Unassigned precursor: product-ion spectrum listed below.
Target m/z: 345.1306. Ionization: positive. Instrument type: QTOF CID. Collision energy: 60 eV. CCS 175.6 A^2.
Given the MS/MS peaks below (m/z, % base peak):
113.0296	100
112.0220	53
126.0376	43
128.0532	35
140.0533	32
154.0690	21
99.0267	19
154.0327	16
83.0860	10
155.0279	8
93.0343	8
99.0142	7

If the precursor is [M+H]+, then M = 345.1306 - 1.0073 = 344.1233 Da.
Of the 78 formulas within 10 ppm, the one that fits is C15H24N2O3S2 (+1.4 ppm, RDBE 5).
Annotated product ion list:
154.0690 C8H12NS+, loss of C7H13NO3S
154.0327 C7H8NOS+, loss of C8H17NO2S
140.0533 C7H10NS+, loss of C8H15NO3S
128.0532 C6H10NS+, loss of C9H15NO3S
126.0376 C6H8NS+, loss of C9H17NO3S
113.0296 C5H7NS+, loss of C10H18NO3S
112.0220 C5H6NS+, loss of C10H19NO3S
99.0267 C5H7S+, loss of C10H18N2O3S
83.0860 C6H11+, loss of C9H14N2O3S2
Fragmentation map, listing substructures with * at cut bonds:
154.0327 *C(=O)c1scnc1C(C)C
128.0532 *c1scnc1C(C)C
126.0376 *c1scnc1C(C)C
83.0860 *CC(*)C(C)(C)C
So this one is 3-tert-butyl-4-[4-(propan-2-yl)-1,3-thiazole-5-carbonyl]-1lambda6-thiomorpholine-1,1-dione, C15H24N2O3S2, with SMILES CC(C)c1ncsc1C(=O)N1CCS(=O)(=O)CC1C(C)(C)C.
